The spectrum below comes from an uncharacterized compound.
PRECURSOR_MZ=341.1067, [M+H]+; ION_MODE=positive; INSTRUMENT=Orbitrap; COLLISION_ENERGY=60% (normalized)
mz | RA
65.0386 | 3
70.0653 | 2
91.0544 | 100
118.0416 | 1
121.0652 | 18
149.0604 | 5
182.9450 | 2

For [M+H]+ the neutral molecule weighs 341.1067 - 1.0073 = 340.0994.
Elemental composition C17H16N4O2S (+0.1 ppm, RDBE 12), picked from 44 formulas within 5 ppm.
Main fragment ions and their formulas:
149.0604 C9H9O2+, loss of C8H8N4S
121.0652 C8H9O+, loss of C9H8N4OS
91.0544 C7H7+, loss of C10H10N4O2S; benzyl/tropylium
Possible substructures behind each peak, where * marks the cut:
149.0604 *Cc1ccc(C(=O)OC)cc1
121.0652 *Cc1ccc(C(*)=O)cc1
91.0544 *Cc1ccccc1
These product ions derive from n1nc(SCc2ccc(C(=O)OC)cc2)n(Cc2ccccc2)n1, molecular formula C17H16N4O2S.
